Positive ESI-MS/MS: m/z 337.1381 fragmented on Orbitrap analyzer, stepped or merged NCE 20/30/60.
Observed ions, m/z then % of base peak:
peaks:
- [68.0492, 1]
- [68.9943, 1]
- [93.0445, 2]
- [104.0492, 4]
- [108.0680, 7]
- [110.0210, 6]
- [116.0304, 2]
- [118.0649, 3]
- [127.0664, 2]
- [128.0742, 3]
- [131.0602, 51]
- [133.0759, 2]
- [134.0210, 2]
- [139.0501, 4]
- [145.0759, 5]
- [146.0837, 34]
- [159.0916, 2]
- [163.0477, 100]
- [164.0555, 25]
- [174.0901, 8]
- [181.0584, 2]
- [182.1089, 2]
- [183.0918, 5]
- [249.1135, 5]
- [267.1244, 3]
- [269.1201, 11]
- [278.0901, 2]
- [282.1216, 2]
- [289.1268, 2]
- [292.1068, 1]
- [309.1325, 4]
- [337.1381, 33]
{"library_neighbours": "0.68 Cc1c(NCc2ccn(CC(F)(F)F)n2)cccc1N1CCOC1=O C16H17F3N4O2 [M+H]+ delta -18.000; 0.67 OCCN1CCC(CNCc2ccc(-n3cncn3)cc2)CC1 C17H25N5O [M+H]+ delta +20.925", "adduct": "[M+H]+", "formula": "C15H15F3N6", "smiles": "CNc1cccc(-c2cn(Cc3cc(C(F)(F)F)nn3C)nn2)c1"}
